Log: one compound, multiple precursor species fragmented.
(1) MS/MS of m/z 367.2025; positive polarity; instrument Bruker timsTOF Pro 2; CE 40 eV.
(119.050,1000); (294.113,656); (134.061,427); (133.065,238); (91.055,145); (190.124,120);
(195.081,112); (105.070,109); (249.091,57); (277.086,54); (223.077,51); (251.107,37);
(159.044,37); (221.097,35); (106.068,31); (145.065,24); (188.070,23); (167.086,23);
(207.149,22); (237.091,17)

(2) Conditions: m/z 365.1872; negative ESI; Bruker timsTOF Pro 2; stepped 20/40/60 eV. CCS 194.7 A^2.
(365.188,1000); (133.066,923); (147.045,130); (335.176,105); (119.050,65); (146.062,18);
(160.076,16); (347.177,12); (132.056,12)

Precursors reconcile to 366.1952 from 367.2025 as [M+H]+; 366.1945 from 365.1872 as [M-H]-.
Question: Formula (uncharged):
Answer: C22H26N2O3
Question: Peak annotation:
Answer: from the [M-H]- precursor, 335.176 C21H23N2O2-; 147.045 C9H7O2-; 133.066 C9H9O-; 119.050 C8H7O-
Question: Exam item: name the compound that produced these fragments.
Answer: N-({3-[(butan-2-yl)carbamoyl]phenyl}methyl)-3,4-dihydro-2H-1-benzopyran-3-carboxamide
Question: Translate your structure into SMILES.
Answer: CCC(C)NC(=O)c1cccc(CNC(=O)C2COc3ccccc3C2)c1
